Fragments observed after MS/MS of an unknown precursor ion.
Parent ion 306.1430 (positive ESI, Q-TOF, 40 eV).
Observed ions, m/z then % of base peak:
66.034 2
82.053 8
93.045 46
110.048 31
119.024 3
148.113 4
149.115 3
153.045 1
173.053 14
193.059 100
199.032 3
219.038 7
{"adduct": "[M+H]+", "formula": "C13H18F3N3O2", "name": "3-(pentan-3-yl)-1-[2-(2,2,2-trifluoroethoxy)pyridin-4-yl]urea", "smiles": "CCC(CC)NC(=O)Nc1ccnc(OCC(F)(F)F)c1"}
